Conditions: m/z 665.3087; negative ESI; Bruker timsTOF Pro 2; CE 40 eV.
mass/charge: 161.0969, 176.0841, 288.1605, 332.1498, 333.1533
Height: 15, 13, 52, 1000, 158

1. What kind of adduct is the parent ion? [2M-H]-
2. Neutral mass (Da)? 333.1576
3. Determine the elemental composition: C18H23NO5
4. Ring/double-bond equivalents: 8
5. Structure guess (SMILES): COc1ccc(C2(CNC(=O)C3CC3C(=O)O)CCOCC2)cc1
